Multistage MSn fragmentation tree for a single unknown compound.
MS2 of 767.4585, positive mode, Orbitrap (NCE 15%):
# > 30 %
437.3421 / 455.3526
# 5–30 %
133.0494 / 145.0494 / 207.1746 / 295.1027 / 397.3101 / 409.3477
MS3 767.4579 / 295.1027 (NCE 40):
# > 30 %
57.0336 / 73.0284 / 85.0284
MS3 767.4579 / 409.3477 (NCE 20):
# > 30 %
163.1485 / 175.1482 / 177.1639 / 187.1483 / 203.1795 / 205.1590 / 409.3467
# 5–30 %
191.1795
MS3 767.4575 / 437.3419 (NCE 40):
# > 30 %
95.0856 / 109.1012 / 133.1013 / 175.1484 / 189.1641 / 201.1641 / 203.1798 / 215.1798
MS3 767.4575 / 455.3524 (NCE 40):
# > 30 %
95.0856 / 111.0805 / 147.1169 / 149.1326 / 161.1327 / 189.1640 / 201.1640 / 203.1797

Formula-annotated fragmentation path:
C41H67O13+, minus C30H48O4 gives C11H19O9+
C41H67O13+, minus C12H22O12 gives C29H45O+
C41H67O13+, minus C11H22O11 gives C30H45O2+
C41H67O13+, minus C11H20O10 gives C30H47O3+
The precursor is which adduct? [M+H]+. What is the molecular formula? C41H66O13. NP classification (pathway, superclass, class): Terpenoids > Triterpenoids. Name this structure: Cauloside C. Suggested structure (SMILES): OC1C(CO)OC(OC2C(OC3CCC4(C)C(CCC5(C)C4CC=C4C6CC(C)(C)CCC6(C(=O)O)CCC45C)C3(C)CO)OCC(O)C2O)C(O)C1O.
